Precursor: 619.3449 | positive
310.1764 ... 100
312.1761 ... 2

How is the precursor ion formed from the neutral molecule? [2M+H]+. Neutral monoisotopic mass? 309.1689. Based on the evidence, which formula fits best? C15H23N3O4. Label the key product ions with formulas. 310.1764 C15H24N3O4+. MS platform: Bruker timsTOF Pro 2. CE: 20 eV. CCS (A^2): 250.2.
